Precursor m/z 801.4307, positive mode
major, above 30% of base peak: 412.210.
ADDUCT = [2M+Na]+
FORMULA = C23H27N5O
INSTRUMENT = Bruker timsTOF Pro 2
COLLISION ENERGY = 20 eV
CCS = 267.6
